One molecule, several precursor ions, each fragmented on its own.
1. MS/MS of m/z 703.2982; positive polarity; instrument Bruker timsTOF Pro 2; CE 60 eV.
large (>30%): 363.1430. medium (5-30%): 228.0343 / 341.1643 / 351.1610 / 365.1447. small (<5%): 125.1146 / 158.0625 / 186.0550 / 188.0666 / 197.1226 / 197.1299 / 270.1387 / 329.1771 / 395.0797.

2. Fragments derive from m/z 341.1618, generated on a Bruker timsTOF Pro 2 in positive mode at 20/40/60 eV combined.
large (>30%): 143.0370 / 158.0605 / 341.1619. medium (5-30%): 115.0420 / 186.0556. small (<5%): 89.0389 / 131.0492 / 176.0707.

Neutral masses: 340.1545 from 703.2982 as [2M+Na]+; 340.1545 from 341.1618 as [M+H]+.
1. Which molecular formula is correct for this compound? C18H20N4O3
2. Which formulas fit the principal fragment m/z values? from the [2M+Na]+ precursor, 363.1430 C18H20N4NaO3+; 186.0550 C11H8NO2+
3. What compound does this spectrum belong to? (3aR,7aS)-5-(1-methoxyisoquinoline-3-carbonyl)-1-methyl-octahydro-1H-imidazo[4,5-c]pyridin-2-one
4. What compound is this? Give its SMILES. COc1nc(C(=O)N2CCC3C(C2)NC(=O)N3C)cc2ccccc12
